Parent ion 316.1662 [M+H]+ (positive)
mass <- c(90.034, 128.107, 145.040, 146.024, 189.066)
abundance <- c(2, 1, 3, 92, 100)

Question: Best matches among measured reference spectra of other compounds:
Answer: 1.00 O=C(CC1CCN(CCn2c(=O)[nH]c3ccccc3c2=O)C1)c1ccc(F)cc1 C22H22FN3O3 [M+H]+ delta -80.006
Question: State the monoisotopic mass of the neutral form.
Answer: 315.1583
Question: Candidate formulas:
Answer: C10H27ClN5O2P (-0.5 ppm), C17H21N3O3 (+2.0 ppm), C14H25N3O3S (-8.7 ppm); 34 CHNOPSFCl formulas within 10 ppm
Question: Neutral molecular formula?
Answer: C17H21N3O3
Question: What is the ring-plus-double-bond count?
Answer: 9
Question: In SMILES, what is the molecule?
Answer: O=c1c2ccccc2nc(N2CCOCC3(CC3)C2)n1CCO
Question: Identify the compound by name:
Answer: 3-(2-hydroxyethyl)-2-{5-oxa-8-azaspiro[2.6]nonan-8-yl}-3,4-dihydroquinazolin-4-one
Question: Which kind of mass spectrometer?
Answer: Bruker timsTOF Pro 2
Question: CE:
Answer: 40 eV
Question: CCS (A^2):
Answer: 172.5
